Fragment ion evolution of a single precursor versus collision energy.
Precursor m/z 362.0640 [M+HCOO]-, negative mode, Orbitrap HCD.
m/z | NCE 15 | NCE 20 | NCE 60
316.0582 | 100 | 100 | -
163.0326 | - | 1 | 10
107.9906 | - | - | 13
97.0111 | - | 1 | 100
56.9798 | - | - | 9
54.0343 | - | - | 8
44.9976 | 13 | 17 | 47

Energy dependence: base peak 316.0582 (C15H14N3OS2-) at low CE -> 97.0111 (C5H5S-) at high CE.
Fragments	316.0582 C15H14N3OS2-; 97.0111 C5H5S-
Formula	C15H15N3OS2
Smiles	s1cccc1-c1cc(CNC(=O)c2cc(C)cs2)n(C)n1
